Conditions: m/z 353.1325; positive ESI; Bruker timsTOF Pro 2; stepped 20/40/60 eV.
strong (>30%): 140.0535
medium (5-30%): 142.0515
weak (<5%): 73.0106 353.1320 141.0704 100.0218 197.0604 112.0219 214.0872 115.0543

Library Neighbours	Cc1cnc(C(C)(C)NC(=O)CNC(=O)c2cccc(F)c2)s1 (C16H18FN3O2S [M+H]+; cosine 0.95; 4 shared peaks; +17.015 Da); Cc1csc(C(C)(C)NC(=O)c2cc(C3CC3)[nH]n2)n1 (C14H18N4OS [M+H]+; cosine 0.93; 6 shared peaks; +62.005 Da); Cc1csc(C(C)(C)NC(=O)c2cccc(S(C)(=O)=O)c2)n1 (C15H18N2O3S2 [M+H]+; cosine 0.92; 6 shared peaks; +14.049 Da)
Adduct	[M+H]+
Formula	C20H20N2O2S
Precursor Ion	C20H21N2O2S+
Fragments	140.0535 C7H10NS+
Groups	amide, benzene ring, thiazole
Smiles	Cc1csc(C(C)(C)NC(=O)c2cccc(Oc3ccccc3)c2)n1
Name	N-[2-(4-methyl-1,3-thiazol-2-yl)propan-2-yl]-3-phenoxybenzamide
